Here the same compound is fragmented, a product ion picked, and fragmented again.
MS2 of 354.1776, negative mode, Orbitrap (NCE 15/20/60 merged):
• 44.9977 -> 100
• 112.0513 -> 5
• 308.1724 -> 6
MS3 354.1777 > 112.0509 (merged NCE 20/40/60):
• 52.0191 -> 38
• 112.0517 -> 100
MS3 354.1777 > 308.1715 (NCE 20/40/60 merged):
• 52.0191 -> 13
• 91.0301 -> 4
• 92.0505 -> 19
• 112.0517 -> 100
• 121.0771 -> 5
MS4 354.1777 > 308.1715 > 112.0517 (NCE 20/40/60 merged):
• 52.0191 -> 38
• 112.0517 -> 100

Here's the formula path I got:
C15H24N5O5- -(C11H18N2O4)-> C4H6N3O-
C15H24N5O5- -(CH2O2)-> C14H22N5O3- -(C10H16N2O2)-> C4H6N3O-
What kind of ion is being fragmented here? [M+HCOO]-. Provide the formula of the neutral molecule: C14H23N5O3. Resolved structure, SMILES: COCc1cn(C2CCN(C(=O)NC3CCOCC3)C2)nn1.
